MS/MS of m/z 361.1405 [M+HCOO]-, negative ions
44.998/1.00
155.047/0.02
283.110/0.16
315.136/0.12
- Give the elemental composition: C17H20N2O4
- Functional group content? amide, imide, methoxy, benzene ring
- Compound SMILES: COC1(CNC(=O)CN2C(=O)CCC2=O)Cc2ccccc2C1
- Instrument: Orbitrap ID-X
- Energy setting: NCE 15%
